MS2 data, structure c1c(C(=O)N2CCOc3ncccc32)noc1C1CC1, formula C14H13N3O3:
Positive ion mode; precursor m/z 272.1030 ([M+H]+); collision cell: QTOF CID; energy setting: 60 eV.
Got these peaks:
peaks = {
    69.0337: 18,
    77.0391: 11,
    78.0339: 12,
    78.0463: 16,
    80.0496: 66,
    93.0452: 61,
    94.0290: 49,
    95.0371: 66,
    103.0296: 40,
    108.0446: 24,
    109.0530: 34,
    119.0246: 11,
    121.0396: 83,
    135.0559: 55,
    136.0272: 14,
    136.0402: 100
}
